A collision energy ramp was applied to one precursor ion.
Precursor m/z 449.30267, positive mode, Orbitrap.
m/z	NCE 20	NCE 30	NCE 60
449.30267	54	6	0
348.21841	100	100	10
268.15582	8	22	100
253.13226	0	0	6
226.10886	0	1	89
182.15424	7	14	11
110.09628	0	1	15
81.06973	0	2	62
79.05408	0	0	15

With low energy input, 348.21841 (C21H26N5+) is the prominent product ion; with high energy input, 268.15582 (C15H18N5+) is.
Adduct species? [M+H]+
Dominant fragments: 348.21841 C21H26N5+; 268.15582 C15H18N5+; 226.10886 C12H12N5+; 182.15424 C11H20NO+; 110.09628 C7H12N+; 81.06973 C6H9+; 79.05408 C6H7+
Elemental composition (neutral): C26H36N6O
Candidate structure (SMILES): CC(C)c1c2cc(-c3ccnc(NC4CCC(NC5CCOCC5)CC4)n3)ccc2nn1C
